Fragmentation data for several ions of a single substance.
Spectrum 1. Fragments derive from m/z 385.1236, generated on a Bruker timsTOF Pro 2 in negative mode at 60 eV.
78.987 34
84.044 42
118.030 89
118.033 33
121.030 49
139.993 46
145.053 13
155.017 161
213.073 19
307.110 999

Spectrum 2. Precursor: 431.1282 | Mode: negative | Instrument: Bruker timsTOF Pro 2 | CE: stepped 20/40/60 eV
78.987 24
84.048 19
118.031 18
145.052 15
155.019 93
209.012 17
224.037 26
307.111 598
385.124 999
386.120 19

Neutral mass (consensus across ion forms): 386.1309 from 385.1236 as [M-H]-; 386.1300 from 431.1282 as [M+HCOO]-
1. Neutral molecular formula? C20H22N2O4S
2. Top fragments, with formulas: from the [M+HCOO]- precursor, 385.124 C20H21N2O4S-, 155.019 C7H7O2S-
3. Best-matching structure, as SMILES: CC(NC(=O)c1cccc(N2CCCC2=O)c1)c1ccc(S(C)(=O)=O)cc1
